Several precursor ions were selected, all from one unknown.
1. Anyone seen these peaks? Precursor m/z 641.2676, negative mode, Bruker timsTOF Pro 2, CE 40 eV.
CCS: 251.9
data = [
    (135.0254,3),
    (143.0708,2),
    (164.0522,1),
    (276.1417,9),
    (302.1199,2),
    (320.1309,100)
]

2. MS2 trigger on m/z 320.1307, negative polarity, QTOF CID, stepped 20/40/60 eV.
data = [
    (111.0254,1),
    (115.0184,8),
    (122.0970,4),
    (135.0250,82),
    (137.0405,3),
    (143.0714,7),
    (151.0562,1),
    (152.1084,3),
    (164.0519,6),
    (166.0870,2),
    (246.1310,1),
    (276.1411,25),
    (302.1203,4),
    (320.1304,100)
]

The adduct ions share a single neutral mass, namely 321.1374 from 641.2676 as [2M-H]-; 321.1380 from 320.1307 as [M-H]-.
Molecular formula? C17H20FNO4. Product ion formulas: from the [M-H]- precursor, 276.1411 C16H19FNO2-, 164.0519 C9H7FNO-, 143.0714 C7H11O3-, 135.0250 C8H4FO-, 115.0184 C8H3O-. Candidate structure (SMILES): O=C(O)C(CNCc1cc2cc(F)ccc2o1)C1CCOCC1. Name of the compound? 3-{[(5-fluoro-1-benzofuran-2-yl)methyl]amino}-2-(oxan-4-yl)propanoic acid.
